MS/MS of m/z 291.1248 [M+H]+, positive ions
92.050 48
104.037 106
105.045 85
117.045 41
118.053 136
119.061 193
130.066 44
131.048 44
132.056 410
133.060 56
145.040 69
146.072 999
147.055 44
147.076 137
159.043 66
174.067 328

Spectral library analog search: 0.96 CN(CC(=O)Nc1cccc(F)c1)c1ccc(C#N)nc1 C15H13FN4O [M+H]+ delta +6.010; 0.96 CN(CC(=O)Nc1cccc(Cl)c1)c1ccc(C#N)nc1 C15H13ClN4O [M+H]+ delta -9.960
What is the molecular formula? C17H14N4O
Suggested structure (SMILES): O=C(CN(C)c1ccc(C#N)nc1)Nc1cccc(C#C)c1
MS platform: Bruker timsTOF Pro 2
Which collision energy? 40 eV
CCS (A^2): 178.1
